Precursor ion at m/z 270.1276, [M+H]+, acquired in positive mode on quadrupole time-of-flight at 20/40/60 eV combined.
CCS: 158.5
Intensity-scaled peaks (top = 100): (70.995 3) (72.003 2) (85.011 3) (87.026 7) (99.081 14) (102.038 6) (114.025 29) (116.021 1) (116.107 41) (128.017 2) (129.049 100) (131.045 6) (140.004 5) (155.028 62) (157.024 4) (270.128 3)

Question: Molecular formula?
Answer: C12H19N3O2S
Question: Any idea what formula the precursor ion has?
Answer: C12H20N3O2S+
Question: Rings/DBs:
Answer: 5
Question: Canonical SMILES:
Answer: CCc1csc(NC(=O)NC(C)C2CCCO2)n1
